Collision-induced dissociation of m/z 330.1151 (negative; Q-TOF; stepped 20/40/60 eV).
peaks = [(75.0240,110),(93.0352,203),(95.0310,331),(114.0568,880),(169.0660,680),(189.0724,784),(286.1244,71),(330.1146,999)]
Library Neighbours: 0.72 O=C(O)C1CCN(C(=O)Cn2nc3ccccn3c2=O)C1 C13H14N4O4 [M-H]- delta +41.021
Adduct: [M-H]-
Formula: C18H18FNO4
Precursor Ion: C18H17FNO4-
Fragments: 189.0724 C12H10FO-; 169.0660 C12H9O-; 114.0568 C5H8NO2-
Groups: carboxylic acid; amide; benzene ring; pyrrolidine; furan; aryl fluoride
Smiles: c1ccc(-c2ccc(CCC(=O)N3CCC(C(=O)O)C3)o2)c(F)c1
Name: 1-{3-[5-(2-fluorophenyl)furan-2-yl]propanoyl}pyrrolidine-3-carboxylic acid
